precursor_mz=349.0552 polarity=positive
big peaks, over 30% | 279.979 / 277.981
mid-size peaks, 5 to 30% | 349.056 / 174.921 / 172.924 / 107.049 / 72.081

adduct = [M+H]+
formula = C16H17BrN2O2
fragments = 277.981 C12H9BrNO2+, 172.924 C5H2BrO2+, 72.081 C4H10N+
name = 5-bromo-N-{4-[(pyrrolidin-1-yl)methyl]phenyl}furan-3-carboxamide
smiles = O=C(Nc1ccc(CN2CCCC2)cc1)c1coc(Br)c1
instrument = Bruker timsTOF Pro 2
collision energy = 20 eV
ccs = 184.2
